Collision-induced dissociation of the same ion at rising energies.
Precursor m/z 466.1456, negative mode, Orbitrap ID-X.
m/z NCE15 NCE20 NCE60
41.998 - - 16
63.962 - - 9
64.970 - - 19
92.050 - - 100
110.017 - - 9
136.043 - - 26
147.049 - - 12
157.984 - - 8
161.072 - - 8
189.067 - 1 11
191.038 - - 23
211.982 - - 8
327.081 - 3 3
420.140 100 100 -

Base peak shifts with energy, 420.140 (C20H23FN3O4S-) first, then 92.050 (C6H6N-) at the top of the ramp.
Adduct: [M+HCOO]-. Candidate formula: C20H24FN3O4S. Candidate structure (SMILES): CCN(CC)S(=O)(=O)c1cc(C(=O)NC(C)C(=O)Nc2ccccc2)ccc1F.
